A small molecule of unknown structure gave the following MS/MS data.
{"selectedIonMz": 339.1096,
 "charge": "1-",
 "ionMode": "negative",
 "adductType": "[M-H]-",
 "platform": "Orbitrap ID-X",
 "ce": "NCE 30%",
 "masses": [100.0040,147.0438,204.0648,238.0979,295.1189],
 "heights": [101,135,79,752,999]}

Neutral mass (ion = [M-H]-): 339.1096 + 1.0073 = 340.1169 Da.
We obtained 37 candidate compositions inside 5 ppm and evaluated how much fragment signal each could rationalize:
C17H16N4O4 -0.8 ppm, 100%
C11H17N8O3P +2.2 ppm, 100%
C12H16F4N4O3 +3.0 ppm, 100%
Rather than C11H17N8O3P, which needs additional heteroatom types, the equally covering C17H16N4O4 is selected (-0.8 ppm, RDBE 12).
Fragments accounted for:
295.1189 C16H15N4O2-, loss of carbon dioxide (CO2)
238.0979 C14H12N3O-, loss of C3H3NO3
204.0648 C9H8N4O2-, loss of C8H7O2
147.0438 C7H5N3O-, loss of C10H10NO3
100.0040 C3H2NO3-, loss of C14H13N3O
It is Enarodustat, C17H16N4O4; SMILES string O=C(O)CNC(=O)c1c(=O)cc(CCc2ccccc2)n2[nH]cnc12.
